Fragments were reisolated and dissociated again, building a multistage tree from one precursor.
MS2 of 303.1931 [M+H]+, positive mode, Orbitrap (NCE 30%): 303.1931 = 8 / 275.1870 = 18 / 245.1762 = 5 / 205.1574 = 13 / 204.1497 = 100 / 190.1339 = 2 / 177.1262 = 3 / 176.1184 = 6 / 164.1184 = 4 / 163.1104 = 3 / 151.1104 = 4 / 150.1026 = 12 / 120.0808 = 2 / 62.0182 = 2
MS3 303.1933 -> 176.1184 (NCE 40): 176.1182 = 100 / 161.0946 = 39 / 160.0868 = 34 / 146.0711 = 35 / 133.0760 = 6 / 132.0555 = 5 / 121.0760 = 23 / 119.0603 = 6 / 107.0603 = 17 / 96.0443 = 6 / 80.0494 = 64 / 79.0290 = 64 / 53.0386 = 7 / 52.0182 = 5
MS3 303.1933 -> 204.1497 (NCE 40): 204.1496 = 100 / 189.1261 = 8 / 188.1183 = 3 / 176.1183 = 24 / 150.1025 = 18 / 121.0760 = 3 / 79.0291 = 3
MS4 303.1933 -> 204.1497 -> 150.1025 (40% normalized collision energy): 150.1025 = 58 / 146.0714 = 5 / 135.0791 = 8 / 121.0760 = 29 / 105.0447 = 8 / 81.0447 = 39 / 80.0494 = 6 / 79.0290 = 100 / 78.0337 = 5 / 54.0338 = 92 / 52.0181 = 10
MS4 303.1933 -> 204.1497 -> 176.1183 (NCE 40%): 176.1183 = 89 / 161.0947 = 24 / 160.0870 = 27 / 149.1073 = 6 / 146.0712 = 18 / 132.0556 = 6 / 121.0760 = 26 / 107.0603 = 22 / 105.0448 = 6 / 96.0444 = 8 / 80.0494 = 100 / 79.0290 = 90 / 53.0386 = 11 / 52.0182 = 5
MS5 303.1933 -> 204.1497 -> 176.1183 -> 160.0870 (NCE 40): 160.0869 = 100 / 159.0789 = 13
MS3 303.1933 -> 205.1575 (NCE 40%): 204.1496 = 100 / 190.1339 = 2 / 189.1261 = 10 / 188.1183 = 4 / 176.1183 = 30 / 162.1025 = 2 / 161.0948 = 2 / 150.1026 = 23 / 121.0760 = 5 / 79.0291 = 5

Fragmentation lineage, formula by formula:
C15H23N6O+ -(C5H9N3O)-> C10H14N3+
C15H23N6O+ -(C3H5N3O)-> C12H18N3+ -(C4H6)-> C8H12N3+
C15H23N6O+ -(C3H5N3O)-> C12H18N3+ -(C2H4)-> C10H14N3+ -(CH4)-> C9H10N3+
C15H23N6O+ -(C3H4N3O)-> C12H19N3+
FORMULA: C15H22N6O
SMILES: CC(C)c1nccc(N2CCCC(n3cc(CO)nn3)C2)n1
NAME: (1-{1-[2-(propan-2-yl)pyrimidin-4-yl]piperidin-3-yl}-1H-1,2,3-triazol-4-yl)methanol
